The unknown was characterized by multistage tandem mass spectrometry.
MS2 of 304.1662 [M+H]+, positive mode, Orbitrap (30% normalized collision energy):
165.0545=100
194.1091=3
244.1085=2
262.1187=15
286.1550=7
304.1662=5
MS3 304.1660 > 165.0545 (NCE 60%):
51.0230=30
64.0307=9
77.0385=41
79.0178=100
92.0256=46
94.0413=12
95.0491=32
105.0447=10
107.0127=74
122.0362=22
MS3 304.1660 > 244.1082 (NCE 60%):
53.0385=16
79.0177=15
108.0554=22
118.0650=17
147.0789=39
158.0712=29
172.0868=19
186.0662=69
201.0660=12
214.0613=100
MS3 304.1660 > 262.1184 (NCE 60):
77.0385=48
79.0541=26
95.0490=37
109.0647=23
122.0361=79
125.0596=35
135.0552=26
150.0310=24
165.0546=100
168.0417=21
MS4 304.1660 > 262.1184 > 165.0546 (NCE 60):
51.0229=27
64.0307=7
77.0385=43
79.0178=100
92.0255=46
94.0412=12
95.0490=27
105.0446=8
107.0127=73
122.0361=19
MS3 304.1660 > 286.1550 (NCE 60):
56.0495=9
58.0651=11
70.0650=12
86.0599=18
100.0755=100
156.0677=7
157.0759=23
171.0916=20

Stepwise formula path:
C16H22N3O3+ -(C7H13N3)-> C9H9O3+
C16H22N3O3+ -(C3H8O)-> C13H14N3O2+
C16H22N3O3+ -(C3H6)-> C13H16N3O3+ -(C4H7N3)-> C9H9O3+
C16H22N3O3+ -(H2O)-> C16H20N3O2+
Which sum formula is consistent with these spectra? C16H21N3O3. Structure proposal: COc1ccc(OC)c(C(=O)Nc2cc(C)nn2C(C)C)c1.
